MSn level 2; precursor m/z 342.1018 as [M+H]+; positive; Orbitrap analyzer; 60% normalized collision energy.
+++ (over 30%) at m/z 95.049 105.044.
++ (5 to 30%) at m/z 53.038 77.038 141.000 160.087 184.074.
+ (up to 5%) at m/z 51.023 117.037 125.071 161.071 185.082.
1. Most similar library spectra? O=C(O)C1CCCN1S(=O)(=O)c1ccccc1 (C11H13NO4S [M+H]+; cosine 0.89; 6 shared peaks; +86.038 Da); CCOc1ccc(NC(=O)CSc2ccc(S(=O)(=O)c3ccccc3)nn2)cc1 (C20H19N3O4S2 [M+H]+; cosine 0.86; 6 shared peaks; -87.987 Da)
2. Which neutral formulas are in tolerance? C16H15N5O2S (-0.4 ppm), C11H16ClN9S (+2.1 ppm), C24H11N3 (-2.3 ppm), C13H16FN5O3S (-3.7 ppm), C13H21F2NO3S2 (+4.2 ppm); 38 CHNOPSFCl formulas within 5 ppm
3. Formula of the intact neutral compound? C16H15N5O2S
4. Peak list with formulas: 160.087 C9H10N3+; 141.000 C6H5O2S+; 77.038 C6H5+
5. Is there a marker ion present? 77.038 = phenyl
6. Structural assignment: c1(NC(N)=NS(=O)(=O)c2ccccc2)nc(C)c2ccccc2n1
